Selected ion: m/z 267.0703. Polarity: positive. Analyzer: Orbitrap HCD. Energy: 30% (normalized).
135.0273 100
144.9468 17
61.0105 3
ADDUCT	[M+Na]+
CANDIDATE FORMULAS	C7H18FN2O2PS (+0.1 ppm), C14H10F2N2 (-0.5 ppm), C8H12N4O5 (+1.3 ppm), C9H16N4S2 (-2.3 ppm), C11H17ClN2S (+4.0 ppm); 8 CHNOPSFCl formulas within 5 ppm
FORMULA	C8H12N4O5
FRAGMENTS	135.0273 C3H4N4NaO+
CLASS	Triazole ribonucleosides and ribonucleotides
SMILES	NC(=O)c1ncn(C2OC(CO)C(O)C2O)n1
NAME	ribavirin
MAIN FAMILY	Trichocomaceae
